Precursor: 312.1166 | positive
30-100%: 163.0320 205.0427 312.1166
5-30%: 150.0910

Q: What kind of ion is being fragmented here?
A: [M+H]+
Q: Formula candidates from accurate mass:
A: C17H17N3OS (+0.3 ppm), C15H19FNO3P (+2.1 ppm), C9H21N5O3S2 (+2.4 ppm); 17 CHNOPSFCl formulas within 5 ppm
Q: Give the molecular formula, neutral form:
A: C17H17N3OS
Q: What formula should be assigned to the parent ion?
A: C17H18N3OS+
Q: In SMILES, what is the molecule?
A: Cc1ccc(NC(=O)CSCc2nc3ccccc3[nH]2)cc1
Q: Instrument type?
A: Orbitrap ID-X
Q: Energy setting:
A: NCE 20
